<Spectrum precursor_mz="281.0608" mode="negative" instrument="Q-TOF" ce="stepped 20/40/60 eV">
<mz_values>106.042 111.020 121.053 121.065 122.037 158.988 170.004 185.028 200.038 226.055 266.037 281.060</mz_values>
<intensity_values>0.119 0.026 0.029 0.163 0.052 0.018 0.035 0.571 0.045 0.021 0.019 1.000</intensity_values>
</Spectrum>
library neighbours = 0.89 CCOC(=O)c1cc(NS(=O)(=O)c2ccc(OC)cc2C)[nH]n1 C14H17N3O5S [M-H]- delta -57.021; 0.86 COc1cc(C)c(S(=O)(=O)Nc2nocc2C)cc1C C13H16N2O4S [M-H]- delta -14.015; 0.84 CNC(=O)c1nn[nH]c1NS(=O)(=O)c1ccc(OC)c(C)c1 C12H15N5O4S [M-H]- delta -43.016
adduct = [M-H]-
formula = C12H14N2O4S
fragments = 200.038 C8H10NO3S-; 185.028 C8H9O3S-; 170.004 C7H6O3S-; 121.065 C8H9O-; 106.042 C7H6O-
smiles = COc1ccc(S(=O)(=O)NCc2cocn2)c(C)c1
